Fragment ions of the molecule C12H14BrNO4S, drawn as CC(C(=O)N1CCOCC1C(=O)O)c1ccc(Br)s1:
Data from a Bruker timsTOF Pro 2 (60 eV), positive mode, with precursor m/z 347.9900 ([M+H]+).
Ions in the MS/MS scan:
strong (>30%): 110.019 [C6H6S+] 188.938 [C6H6BrS+]
medium (5-30%): 66.049 84.003 [C4H4S+] 86.061 [C4H8NO+] 109.013
CCS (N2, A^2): 166.4
